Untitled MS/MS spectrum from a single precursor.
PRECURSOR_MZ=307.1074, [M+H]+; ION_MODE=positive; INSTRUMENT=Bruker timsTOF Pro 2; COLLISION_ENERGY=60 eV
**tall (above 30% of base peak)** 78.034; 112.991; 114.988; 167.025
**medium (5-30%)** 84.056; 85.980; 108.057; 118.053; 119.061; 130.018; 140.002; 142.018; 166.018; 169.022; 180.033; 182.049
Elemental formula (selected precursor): C13H16ClN6O+
Assigned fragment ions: 182.049 C8H9ClN3+, 180.033 C8H7ClN3+, 142.018 C5H5ClN3+, 140.002 C5H3ClN3+, 119.061 C7H7N2+, 112.991 C4H2ClN2+, 108.057 C5H6N3+, 78.034 C5H4N+
Name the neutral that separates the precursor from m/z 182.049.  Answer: C5H7N3O
Top-ranked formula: C13H15ClN6O
Suggested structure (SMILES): CC(=O)Nc1ccn(C2CCN(c3ncc(Cl)cn3)C2)n1
